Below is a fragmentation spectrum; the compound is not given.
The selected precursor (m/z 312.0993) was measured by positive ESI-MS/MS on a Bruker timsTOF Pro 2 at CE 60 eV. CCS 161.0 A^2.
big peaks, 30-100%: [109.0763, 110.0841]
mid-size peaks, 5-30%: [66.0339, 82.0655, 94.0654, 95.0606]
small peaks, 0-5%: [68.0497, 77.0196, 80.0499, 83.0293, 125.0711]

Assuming [M+H]+, subtracting the adduct gives 312.0993 - 1.0073 = 311.0920 Da for the neutral.
10 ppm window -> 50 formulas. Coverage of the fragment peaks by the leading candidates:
C9H10F5N7 +0.8 ppm, 100%
C11H16F3N3O2S +1.6 ppm, 100%
C10H15F2N3O6 -2.8 ppm, 100%
The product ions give C11H16F3N3O2S and C9H10F5N7 the same support; formula: C11H16F3N3O2S (+1.6 ppm, RDBE 4).
Fragment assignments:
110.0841 C6H10N2+, loss of C5H7F3NO2S
109.0763 C6H9N2+, loss of C5H8F3NO2S
95.0606 C5H7N2+, loss of C6H10F3NO2S
94.0654 C6H8N+, loss of C5H9F3N2O2S
80.0499 C5H6N+, loss of C6H11F3N2O2S
66.0339 C4H4N+, loss of C7H13F3N2O2S
Each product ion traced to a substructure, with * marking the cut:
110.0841 *c1c(C)nn(C)c1C
109.0763 *c1c(C)nn(C)c1C
66.0339 *NC1(*)CCC1
Spectrum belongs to 1,3,5-trimethyl-N-[1-(trifluoromethyl)cyclobutyl]-1H-pyrazole-4-sulfonamide (C11H16F3N3O2S); structure given as Cc1nn(C)c(C)c1S(=O)(=O)NC1(C(F)(F)F)CCC1.
